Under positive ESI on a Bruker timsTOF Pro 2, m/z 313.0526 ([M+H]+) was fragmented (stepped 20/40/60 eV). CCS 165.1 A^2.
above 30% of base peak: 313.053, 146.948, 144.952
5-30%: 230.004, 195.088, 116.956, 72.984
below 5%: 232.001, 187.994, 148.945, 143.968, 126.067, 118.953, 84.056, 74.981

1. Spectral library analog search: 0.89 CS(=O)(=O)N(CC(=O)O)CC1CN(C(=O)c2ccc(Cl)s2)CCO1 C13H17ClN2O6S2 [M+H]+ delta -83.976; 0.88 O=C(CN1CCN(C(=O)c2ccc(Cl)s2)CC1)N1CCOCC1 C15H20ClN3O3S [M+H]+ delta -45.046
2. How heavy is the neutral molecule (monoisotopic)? 312.0448
3. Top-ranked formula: C12H13ClN4O2S
4. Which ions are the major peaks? 195.088 C8H11N4O2+; 144.952 C5H2ClOS+; 116.956 C4H2ClS+
5. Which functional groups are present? amide; morpholine; thiophene; aryl chloride
6. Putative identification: 4-(5-chlorothiophene-2-carbonyl)-2-(4-methyl-4H-1,2,4-triazol-3-yl)morpholine
7. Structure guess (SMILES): Cn1cnnc1C1CN(C(=O)c2ccc(Cl)s2)CCO1
